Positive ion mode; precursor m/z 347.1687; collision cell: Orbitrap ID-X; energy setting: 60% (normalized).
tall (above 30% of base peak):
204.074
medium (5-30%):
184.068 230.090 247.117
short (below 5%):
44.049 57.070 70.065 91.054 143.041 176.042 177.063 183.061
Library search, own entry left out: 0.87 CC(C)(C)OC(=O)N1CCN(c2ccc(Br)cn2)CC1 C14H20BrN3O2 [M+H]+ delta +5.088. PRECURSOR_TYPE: [M+H]+. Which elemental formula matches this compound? C15H21F3N4O2. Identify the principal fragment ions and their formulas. 247.117 C10H14F3N4+, 230.090 C10H11F3N3+, 204.074 C8H9F3N3+, 184.068 C8H8F2N3+, 57.070 C4H9+. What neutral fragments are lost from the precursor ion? C5H8O2 (a Boc group, as isobutene + CO2) to 247.117. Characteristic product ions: 57.070 = butyl cation. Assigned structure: Cc1cc(C(F)(F)F)nc(N2CCN(C(=O)OC(C)(C)C)CC2)n1.
